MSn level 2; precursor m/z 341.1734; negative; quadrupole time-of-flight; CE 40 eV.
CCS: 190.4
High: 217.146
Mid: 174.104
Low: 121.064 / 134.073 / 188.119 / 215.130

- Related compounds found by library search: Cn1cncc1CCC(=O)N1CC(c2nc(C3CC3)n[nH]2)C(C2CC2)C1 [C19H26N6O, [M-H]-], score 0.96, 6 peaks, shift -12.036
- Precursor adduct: [M-H]-
- Molecular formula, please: C17H22N6O2
- Can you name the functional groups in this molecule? amide, pyrrolidine, imidazole
- SMILES: Cn1c(C(=O)N2CC(c3nc(C4CC4)n[nH]3)C(C3CC3)C2)c[nH]c1=O
